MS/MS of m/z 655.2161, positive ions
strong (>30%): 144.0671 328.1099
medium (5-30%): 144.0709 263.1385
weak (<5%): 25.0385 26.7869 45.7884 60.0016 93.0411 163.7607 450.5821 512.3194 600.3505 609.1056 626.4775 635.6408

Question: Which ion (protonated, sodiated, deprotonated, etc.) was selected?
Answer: [2M+H]+
Question: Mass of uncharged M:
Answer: 327.1041
Question: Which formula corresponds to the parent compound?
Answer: C17H17N3O2S
Question: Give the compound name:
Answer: 3-(dimethylamino)-N-(quinolin-6-yl)benzene-1-sulfonamide
Question: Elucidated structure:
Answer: CN(C)c1cccc(S(=O)(=O)Nc2ccc3ncccc3c2)c1
Question: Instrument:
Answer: Bruker timsTOF Pro 2
Question: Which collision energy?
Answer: 60 eV
Question: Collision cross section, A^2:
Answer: 264.6
